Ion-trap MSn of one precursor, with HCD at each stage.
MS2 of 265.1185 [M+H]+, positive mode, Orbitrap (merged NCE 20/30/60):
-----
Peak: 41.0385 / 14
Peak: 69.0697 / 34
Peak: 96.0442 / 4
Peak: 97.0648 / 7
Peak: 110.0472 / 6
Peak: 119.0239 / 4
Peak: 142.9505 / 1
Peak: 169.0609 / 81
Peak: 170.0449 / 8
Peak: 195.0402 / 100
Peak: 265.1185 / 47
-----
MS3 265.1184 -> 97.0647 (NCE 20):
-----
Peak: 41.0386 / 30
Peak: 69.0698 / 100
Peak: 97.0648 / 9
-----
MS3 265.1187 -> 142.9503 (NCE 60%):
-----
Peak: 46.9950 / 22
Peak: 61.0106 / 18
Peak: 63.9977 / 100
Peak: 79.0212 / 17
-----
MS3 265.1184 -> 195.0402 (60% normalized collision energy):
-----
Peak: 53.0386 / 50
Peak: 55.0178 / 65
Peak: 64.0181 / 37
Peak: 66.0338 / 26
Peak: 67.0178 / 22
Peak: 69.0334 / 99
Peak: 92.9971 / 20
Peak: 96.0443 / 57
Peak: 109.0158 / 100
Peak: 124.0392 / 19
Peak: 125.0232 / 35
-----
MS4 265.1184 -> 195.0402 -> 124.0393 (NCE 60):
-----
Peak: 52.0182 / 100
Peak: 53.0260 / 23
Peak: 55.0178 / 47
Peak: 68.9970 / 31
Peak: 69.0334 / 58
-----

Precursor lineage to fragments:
C13H17N2O4+ -(C7H8N2O3)-> C6H9O+
C13H17N2O4+ -(C5H10)-> C8H7N2O4+ -(C2HNO2)-> C6H6NO2+
Formula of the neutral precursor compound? C13H16N2O4. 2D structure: COC(=O)c1cnc(NC(=O)C(C)C2CC2)c(O)c1.
